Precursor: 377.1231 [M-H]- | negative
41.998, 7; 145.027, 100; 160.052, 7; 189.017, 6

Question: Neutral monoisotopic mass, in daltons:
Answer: 378.1304
Question: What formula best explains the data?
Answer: C18H17F3N4O2
Question: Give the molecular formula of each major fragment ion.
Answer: 160.052 C8H6N3O-, 145.027 C7H4F3-, 41.998 CNO-
Question: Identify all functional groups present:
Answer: amide; urea; benzene ring; pyridine; trifluoromethyl
Question: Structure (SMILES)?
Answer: FC(F)(F)c1ccc(C(=O)Nc2ccc(N3CCN(CC)C3=O)nc2)cc1
Question: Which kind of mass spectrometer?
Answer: Orbitrap ID-X
Question: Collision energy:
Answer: NCE 60%
